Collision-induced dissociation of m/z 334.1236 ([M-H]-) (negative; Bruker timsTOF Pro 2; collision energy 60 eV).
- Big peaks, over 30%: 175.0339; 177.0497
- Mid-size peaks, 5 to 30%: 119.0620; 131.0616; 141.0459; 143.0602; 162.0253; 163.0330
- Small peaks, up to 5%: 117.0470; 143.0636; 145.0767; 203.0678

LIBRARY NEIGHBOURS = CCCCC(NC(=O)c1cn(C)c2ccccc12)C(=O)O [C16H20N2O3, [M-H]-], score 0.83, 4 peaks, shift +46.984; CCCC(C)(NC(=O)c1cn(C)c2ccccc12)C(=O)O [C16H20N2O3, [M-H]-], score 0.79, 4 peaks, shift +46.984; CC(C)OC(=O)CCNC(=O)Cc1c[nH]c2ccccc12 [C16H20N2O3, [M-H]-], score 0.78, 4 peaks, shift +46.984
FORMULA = C16H21N3O3S
SMILES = c1(C)c(C(=O)NC(C)(CCC)C(=O)O)sc2nc(C)nc(C)c12
NAME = 2-methyl-2-({2,4,5-trimethylthieno[2,3-d]pyrimidin-6-yl}formamido)pentanoic acid
